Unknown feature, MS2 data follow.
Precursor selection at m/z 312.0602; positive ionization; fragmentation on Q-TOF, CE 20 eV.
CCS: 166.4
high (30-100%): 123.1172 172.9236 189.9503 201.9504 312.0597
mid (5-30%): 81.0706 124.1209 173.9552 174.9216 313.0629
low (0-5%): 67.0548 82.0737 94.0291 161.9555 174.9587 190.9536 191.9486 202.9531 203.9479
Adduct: [M+H-H2O]+
Neutral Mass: 329.0627
Precursor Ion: C14H19BrNO2+
Fragments: 201.9504 C6H5BrNO2+, 189.9503 C5H5BrNO2+, 173.9552 C5H5BrNO+, 172.9236 C5H2BrO2+, 123.1172 C9H15+, 81.0706 C6H9+
Formula: C14H20BrNO3
Rdbe: 5
Groups: amide; alcohol; furan; aryl bromide
Smiles: CC(O)(CNC(=O)c1coc(Br)c1)C1CCCCC1
